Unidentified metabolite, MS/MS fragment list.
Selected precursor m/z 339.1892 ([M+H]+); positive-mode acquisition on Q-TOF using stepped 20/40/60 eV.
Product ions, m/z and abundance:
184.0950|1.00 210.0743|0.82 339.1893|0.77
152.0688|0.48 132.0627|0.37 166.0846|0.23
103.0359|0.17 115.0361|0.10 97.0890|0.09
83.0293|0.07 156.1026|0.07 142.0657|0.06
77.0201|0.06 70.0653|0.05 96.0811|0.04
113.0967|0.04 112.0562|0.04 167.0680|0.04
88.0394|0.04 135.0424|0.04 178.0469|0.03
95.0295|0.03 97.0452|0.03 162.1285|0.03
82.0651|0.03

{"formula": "C15H25F3N2O3", "groups": "methoxy; urea; piperidine; trifluoromethyl", "smiles": "COC1(C(F)(F)F)CCN(C(=O)NCCC2CCOCC2)CC1"}
